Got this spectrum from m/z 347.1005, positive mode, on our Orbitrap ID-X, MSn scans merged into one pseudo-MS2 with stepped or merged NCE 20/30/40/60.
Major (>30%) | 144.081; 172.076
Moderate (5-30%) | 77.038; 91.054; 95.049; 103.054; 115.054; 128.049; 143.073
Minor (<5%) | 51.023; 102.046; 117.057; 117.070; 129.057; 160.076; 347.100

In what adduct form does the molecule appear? [M+H]+. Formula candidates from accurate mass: C11H22O10S (-0.4 ppm), C13H19N2O7P (+0.7 ppm), C18H13F3N2O2 (+0.9 ppm), C14H20FN2O3PS (+4.6 ppm); 49 CHNOPSFCl formulas within 5 ppm. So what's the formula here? C18H13F3N2O2. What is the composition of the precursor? C18H14F3N2O2+. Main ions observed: 172.076 C11H10NO+, 144.081 C10H10N+, 143.073 C10H9N+, 128.049 C9H6N+, 77.038 C6H5+. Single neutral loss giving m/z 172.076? C7H4F3NO. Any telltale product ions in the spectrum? 77.038 = phenyl. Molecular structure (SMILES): Cn1c(=O)c(CNC(=O)c2ccc(F)c(F)c2F)cc2ccccc21.
